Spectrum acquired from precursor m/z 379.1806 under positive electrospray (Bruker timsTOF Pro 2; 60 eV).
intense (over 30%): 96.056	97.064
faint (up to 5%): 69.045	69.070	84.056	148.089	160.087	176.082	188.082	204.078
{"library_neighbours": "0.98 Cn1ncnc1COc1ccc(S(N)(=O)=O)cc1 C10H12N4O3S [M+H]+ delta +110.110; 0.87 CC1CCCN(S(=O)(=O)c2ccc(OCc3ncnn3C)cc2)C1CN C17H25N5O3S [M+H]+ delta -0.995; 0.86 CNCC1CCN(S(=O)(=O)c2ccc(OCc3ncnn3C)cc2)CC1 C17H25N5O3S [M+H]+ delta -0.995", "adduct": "[M+H]+", "neutral_mass": "378.1726", "candidate_formulas": "C13H29F2N2O6P (+0.5 ppm), C10H28ClFN8O2S (+1.3 ppm), C18H26N4O3S (+2.0 ppm), C14H30F3N2O2PS (+4.1 ppm); 79 CHNOPSFCl formulas within 10 ppm", "formula": "C18H26N4O3S", "rdbe": "8", "smiles": "Cn1ncnc1COc1ccc(S(=O)(=O)NC2CCCCCCC2)cc1"}
